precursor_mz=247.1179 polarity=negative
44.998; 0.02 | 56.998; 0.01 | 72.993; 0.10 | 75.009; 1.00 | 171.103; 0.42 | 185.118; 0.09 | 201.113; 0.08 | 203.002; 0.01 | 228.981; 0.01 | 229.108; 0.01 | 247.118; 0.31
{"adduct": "[M-H]-", "neutral_mass": "248.1260", "candidate_formulas": "C10H15F3N4 (+1.2 ppm), C8H12N10 (+2.2 ppm), C12H21FO2S (+2.2 ppm), C11H20O6 (-3.3 ppm), C7H16F4N4O (-3.4 ppm)", "formula": "C11H20O6", "fragments": "171.103 C9H15O3-, 75.009 C2H3O3-, 72.993 C2HO3-", "rdbe": "2", "name": "2,3-Dihydroxyundecanedioic acid", "smiles": "O=C(O)CCCCCCCC(O)C(O)C(=O)O", "instrument": "Orbitrap ID-X", "collision_energy": "NCE 30%"}
